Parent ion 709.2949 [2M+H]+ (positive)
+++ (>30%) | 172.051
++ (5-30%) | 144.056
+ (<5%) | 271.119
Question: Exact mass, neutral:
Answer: 354.1440
Question: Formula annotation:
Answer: C17H18N6O3
Question: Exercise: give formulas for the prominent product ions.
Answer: 271.119 C14H15N4O2+; 172.051 C9H6N3O+; 144.056 C8H6N3+
Question: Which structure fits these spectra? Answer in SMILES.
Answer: Cc1noc(C2C(C)OCCN2C(=O)c2cccc(-c3ncn[nH]3)c2)n1
Question: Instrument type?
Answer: Bruker timsTOF Pro 2
Question: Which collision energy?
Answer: 60 eV
Question: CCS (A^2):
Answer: 259.5
